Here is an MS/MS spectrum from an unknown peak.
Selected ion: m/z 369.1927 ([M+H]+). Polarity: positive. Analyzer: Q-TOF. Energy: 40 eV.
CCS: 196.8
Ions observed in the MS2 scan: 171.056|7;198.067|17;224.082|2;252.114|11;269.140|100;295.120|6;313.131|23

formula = C20H24N4O3
smiles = N(C(=O)OC(C)(C)C)C1CCN(c2ncnc3c2oc2ccccc23)CC1
